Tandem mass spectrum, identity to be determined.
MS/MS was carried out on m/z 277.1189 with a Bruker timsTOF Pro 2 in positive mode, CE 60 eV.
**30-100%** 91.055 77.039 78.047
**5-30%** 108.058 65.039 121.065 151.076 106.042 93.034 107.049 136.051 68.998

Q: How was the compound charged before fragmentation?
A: [M+H]+
Q: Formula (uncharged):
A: C14H16N2O4
Q: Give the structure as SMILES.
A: COc1cc(CNC(=O)c2cc(C)no2)cc(OC)c1
